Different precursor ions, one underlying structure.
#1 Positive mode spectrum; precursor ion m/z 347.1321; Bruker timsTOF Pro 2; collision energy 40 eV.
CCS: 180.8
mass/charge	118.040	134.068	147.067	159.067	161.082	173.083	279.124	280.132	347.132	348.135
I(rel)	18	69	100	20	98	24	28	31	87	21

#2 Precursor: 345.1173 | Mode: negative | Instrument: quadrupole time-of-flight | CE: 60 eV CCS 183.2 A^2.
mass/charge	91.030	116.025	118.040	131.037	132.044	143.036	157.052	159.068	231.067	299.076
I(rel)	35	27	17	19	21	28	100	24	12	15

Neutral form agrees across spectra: 346.1248 from 347.1321 as [M+H]+; 346.1246 from 345.1173 as [M-H]-.
Based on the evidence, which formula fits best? C17H16F2N4O2
Annotated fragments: from the [M+H]+ precursor, 280.132 C16H16N4O+, 279.124 C16H15N4O+, 173.083 C9H9N4+, 161.082 C8H9N4+, 147.067 C7H7N4+
Translate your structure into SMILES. FC(F)Oc1ccc(C2CN(c3ncnc4[nH]ccc34)CCO2)cc1
